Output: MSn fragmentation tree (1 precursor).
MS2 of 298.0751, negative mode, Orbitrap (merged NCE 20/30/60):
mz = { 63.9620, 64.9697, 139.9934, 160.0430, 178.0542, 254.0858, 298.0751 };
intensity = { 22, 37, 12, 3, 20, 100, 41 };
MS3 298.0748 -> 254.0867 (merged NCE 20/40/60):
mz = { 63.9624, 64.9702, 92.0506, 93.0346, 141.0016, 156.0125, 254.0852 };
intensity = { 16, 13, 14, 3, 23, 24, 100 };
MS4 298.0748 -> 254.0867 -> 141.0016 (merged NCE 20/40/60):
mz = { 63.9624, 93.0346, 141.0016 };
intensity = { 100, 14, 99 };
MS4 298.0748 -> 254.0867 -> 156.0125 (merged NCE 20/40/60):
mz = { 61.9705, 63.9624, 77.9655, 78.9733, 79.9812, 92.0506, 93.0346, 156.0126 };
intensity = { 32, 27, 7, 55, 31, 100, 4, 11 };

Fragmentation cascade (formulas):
C13H16NO5S- -(CO2)-> C12H16NO3S- -(C6H11NO)-> C6H5O2S-
C13H16NO5S- -(CO2)-> C12H16NO3S- -(C6H10O)-> C6H6NO2S-
Ionized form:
[M-H]-
Give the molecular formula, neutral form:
C13H17NO5S
Annotation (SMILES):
O=C(O)c1ccc(S(=O)(=O)NCC2CCOCC2)cc1
